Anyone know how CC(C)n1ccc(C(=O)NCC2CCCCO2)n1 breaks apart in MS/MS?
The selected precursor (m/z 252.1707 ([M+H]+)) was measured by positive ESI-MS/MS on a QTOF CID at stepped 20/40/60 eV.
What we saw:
79.0551 3 C6H7+
81.0708 5 C6H9+
95.0248 100 C4H3N2O+
99.0812 5 C6H11O+
137.0717 76 C7H9N2O+
154.0980 17 C7H12N3O+
234.1609 6 C13H20N3O+
252.1713 60 C13H22N3O2+
CCS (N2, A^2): 161.7
